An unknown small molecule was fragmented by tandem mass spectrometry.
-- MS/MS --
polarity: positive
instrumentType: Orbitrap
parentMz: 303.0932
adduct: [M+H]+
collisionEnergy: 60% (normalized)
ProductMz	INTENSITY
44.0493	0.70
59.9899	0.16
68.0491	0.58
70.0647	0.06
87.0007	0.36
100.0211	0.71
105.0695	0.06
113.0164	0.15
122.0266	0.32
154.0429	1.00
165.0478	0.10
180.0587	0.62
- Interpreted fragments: 180.0587 C8H10N3S+; 154.0429 C6H8N3S+; 100.0211 C4H6NS+; 68.0491 C4H6N+; 44.0493 C2H6N+
- The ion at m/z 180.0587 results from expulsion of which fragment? C3H9NO2S
- what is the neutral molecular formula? C11H18N4O2S2
- Detected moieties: aniline nitrogen; sulfonamide
- Identify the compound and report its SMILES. CN(CC1CN(c2nc(C3CC3)ns2)C1)S(C)(=O)=O
